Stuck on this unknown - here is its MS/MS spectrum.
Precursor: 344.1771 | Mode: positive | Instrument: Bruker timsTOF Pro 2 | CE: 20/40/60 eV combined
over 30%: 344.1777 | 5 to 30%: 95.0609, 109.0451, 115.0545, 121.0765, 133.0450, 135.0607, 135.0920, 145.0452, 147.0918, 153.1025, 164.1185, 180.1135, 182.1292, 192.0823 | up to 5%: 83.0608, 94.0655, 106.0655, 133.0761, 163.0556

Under [M+H]+, neutral M equals 344.1771 - 1.0073 = 343.1698 Da.
Mass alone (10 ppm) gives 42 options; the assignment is C19H22FN3O2, error +0.6 ppm, RDBE 10.
Fragments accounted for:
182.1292 C9H16N3O+, loss of C10H7FO
153.1025 C8H13N2O+, loss of C11H10FNO
147.0918 C9H11N2+, loss of C10H12FNO2
135.0607 C9H8F+, loss of C10H15N3O2
115.0545 C9H7+, loss of C10H16FN3O2
109.0451 C7H6F+, loss of C12H17N3O2; fluorobenzyl
95.0609 C5H7N2+, loss of C14H16FNO2
Candidate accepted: Cn1cc(C2CN(C(=O)CC=Cc3ccc(F)cc3)CC2CO)cn1, C19H22FN3O2.
